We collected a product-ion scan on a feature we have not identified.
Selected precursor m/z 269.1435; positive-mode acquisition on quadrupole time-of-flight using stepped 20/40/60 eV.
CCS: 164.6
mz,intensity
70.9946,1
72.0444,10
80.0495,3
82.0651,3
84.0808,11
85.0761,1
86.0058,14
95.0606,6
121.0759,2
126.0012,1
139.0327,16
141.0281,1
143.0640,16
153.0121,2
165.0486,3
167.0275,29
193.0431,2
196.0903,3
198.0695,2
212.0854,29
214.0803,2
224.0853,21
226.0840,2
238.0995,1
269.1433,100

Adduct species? [M+H]+
How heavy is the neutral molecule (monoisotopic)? 268.1358
Losses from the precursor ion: C2H7N (dimethylamine or ethylamine) to 224.0853
Based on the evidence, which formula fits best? C12H20N4OS
What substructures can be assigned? amide, tertiary amine, aniline nitrogen, piperazine, thiazole
Canonical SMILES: Cc1nc(N2CCN(C)CC2)sc1C(=O)N(C)C
Identify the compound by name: N,N,4-trimethyl-2-(4-methylpiperazin-1-yl)-1,3-thiazole-5-carboxamide
